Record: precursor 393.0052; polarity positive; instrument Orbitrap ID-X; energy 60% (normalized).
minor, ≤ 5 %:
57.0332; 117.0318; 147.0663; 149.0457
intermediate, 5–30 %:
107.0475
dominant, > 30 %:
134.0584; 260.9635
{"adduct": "[M+H]+", "formula": "C11H13IN4O4", "class": "Nucleosides, nucleotides, and analogues > Pyrrolopyrimidine nucleosides and nucleotides", "groups": "alcohol, pyrimidine", "smiles": "Nc1ncnc2c1c(I)cn2C1OC(CO)C(O)C1O", "name": "5-Iodotubercidin"}
